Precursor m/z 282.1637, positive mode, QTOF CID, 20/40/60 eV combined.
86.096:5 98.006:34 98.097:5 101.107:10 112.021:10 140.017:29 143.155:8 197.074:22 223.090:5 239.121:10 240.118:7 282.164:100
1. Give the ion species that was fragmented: [M+H]+
2. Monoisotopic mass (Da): 281.1562
3. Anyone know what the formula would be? C14H23N3OS
4. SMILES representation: CC(C)N1CCCN(C(=O)CCc2cncs2)CC1
